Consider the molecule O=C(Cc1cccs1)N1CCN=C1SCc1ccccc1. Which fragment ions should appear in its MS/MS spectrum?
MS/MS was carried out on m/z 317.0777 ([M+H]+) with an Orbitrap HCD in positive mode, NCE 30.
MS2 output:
less abundant (5-30%) | 103.032 [C3H7N2S+]; 187.057; 215.053
abundant (>30%) | 91.054 [C7H7+]; 193.079 [C10H13N2S+]
